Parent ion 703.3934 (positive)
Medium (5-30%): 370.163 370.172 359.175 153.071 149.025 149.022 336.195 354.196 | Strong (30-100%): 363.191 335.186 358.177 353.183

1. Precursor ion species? [2M+Na]+
2. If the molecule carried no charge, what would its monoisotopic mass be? 340.2012
3. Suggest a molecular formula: C18H24N6O
4. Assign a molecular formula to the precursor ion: C36H48N12NaO2+
5. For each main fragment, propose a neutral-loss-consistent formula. 363.191 C18H24N6NaO+
6. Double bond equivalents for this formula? 10
7. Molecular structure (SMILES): Cc1ccc(-c2nnn(CC(=O)N3CC4CN(C)CC4(C)C3)n2)cc1
8. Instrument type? Bruker timsTOF Pro 2
9. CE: 20/40/60 eV combined
10. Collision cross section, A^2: 269.4
